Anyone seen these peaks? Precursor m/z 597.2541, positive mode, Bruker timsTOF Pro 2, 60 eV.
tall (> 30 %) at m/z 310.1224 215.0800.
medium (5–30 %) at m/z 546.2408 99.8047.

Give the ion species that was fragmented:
[2M+Na]+
Top-ranked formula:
C17H18FNO2
